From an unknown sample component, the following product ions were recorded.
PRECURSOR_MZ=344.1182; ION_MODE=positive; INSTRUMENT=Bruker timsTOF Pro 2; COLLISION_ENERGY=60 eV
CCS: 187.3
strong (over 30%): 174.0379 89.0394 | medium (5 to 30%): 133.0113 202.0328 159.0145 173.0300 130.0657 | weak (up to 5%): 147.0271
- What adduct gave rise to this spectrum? [M+H]+
- Empirical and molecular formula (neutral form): C16H17N5O2S
- Proper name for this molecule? 4-(2-methyl-1,3-thiazol-4-yl)-N-[3-(5-oxo-4,5-dihydro-1H-1,2,4-triazol-4-yl)propyl]benzamide
- Which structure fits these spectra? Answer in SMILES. c1(C(=O)NCCCn2cn[nH]c2=O)ccc(-c2csc(C)n2)cc1
